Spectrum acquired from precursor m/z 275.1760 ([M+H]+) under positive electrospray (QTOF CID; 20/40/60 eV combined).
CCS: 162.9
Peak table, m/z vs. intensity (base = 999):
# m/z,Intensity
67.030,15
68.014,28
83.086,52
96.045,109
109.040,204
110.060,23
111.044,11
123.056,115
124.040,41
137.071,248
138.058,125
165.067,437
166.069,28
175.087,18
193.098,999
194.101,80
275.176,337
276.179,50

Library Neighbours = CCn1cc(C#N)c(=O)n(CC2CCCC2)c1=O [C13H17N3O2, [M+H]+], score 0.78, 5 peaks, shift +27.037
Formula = C16H22N2O2
Rdbe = 7
Groups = amide; alkyne
Smiles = C#CCN(C(=O)c1c(CC)noc1C)C1CCCCC1
